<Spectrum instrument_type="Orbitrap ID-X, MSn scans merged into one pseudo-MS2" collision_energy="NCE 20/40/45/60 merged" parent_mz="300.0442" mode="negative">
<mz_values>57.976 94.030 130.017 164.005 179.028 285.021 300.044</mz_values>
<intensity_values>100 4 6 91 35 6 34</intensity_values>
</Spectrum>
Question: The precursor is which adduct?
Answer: [M-H]-
Question: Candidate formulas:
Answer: C11H9F2N3O5 (+1.5 ppm), C14H11N3O3S (-2.1 ppm), C9H11F4N3O2S (+2.2 ppm), C16H12ClNO3 (+3.0 ppm), C10H14ClF2NO5 (-4.6 ppm); 26 CHNOPSFCl formulas within 5 ppm
Question: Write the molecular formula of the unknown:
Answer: C14H11N3O3S
Question: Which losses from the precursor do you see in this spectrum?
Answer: CH3 (a methyl radical) to 285.021
Question: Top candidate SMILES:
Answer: COc1ccc2nc(Nc3ncccc3C(=O)O)sc2c1
